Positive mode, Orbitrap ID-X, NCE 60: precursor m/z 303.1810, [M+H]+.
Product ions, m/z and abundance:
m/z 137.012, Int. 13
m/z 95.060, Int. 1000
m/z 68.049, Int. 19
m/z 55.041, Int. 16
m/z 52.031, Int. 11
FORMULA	C16H22N4O2
SMILES	c1ccncc1OCC1CC(OC)CN1Cc1ccnn1C
